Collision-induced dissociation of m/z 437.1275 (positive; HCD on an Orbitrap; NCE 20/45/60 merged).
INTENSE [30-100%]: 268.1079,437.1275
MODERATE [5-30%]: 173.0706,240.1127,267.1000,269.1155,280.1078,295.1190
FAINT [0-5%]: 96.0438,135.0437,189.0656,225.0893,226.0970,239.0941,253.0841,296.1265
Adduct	[M+H]+
Neutral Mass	436.1205
Formula	C22H20N4O4S
Smiles	c1(OC)ccc(-c2cc3nc4c(c(=O)n3[nH]2)CN(S(=O)(=O)c2ccccc2)CC4)cc1
